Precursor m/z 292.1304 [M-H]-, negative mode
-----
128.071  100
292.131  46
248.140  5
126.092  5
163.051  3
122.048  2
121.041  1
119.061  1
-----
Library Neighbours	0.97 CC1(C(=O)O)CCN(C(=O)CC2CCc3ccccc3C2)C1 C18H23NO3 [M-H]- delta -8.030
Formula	C14H19N3O4
Fragments	248.140 C13H18N3O2-; 128.071 C6H10NO2-; 126.092 C7H12NO-
Smiles	o1nc(C2CC2)nc1CCC(=O)N1CCCCC1C(=O)O
Instrument	Bruker timsTOF Pro 2
Collision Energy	20/40/60 eV combined
Ccs	177.7
